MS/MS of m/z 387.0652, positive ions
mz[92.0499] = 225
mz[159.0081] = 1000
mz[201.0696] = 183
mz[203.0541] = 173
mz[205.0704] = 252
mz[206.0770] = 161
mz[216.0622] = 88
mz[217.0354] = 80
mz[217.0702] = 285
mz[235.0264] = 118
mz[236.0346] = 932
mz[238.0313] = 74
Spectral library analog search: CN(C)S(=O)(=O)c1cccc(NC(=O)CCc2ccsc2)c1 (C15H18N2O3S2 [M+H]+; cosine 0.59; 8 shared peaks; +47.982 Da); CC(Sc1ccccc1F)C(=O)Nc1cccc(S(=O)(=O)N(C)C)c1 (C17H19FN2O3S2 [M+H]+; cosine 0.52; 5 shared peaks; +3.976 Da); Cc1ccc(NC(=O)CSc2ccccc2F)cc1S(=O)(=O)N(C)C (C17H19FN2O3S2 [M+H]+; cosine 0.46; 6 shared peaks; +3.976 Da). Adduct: [M+H]+. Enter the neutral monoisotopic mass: 386.0570. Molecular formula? C16H16F2N2O3S2. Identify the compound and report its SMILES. CN(C)S(=O)(=O)c1cccc(NC(=O)CSc2ccc(F)cc2F)c1. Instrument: Bruker timsTOF Pro 2. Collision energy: 40 eV. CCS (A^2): 185.9.
